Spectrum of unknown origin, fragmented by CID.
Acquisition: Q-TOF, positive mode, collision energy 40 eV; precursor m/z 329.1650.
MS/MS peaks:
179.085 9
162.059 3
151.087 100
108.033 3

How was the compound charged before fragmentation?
[M+H]+
Elemental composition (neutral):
C14H24N4O3S
Predicted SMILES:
CC(C)Cc1cc(C(=O)N2CCCC(CS(N)(=O)=O)C2)[nH]n1
